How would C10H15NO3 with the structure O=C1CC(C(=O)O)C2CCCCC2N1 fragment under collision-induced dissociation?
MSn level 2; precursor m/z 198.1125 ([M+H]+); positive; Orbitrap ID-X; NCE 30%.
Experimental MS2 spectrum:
67.0542 25
79.0542 6
81.0699 34
91.0542 6
93.0699 35
100.0393 7
107.0856 14
109.1012 34
117.0700 8
135.0805 37
136.0758 26
152.1071 78
162.0916 14
163.0755 8
180.1021 100
181.0861 8
198.1126 36
